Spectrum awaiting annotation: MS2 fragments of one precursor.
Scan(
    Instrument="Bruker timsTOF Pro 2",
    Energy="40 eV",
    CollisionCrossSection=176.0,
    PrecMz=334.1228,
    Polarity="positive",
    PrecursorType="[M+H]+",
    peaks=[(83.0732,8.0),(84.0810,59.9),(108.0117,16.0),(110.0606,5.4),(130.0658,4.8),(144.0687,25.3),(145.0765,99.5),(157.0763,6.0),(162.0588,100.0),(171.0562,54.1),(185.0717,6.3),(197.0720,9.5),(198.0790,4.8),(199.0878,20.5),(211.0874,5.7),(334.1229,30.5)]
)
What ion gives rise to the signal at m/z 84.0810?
C5H10N+
Loss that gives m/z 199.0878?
C4H9NO2S
List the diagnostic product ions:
84.0810 = tetrahydropyridinium (piperidine type)
Molecular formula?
C16H19N3O3S
Q: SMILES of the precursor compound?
CS(=O)(=O)N1CCCC(C(=O)Nc2cnc3ccccc3c2)C1
